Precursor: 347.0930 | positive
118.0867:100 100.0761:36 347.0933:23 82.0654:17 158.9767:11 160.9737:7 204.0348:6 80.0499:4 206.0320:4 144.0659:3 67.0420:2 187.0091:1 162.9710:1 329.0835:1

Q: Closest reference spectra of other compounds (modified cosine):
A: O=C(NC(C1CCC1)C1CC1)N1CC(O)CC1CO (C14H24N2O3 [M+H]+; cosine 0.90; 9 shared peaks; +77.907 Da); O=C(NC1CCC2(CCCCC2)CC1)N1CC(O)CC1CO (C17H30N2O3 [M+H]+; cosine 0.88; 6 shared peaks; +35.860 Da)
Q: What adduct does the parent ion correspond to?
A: [M+H]+
Q: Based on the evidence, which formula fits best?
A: C15H20Cl2N2O3
Q: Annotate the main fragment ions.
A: 204.0348 C9H12Cl2N+, 158.9767 C7H5Cl2+, 144.0659 C6H10NO3+, 118.0867 C5H12NO2+, 100.0761 C5H10NO+, 82.0654 C5H8N+, 80.0499 C5H6N+
Q: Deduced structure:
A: CC(CNC(=O)N1CC(O)CC1CO)c1c(Cl)cccc1Cl
Q: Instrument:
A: Bruker timsTOF Pro 2
Q: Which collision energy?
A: 20/40/60 eV combined
Q: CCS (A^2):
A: 173.2
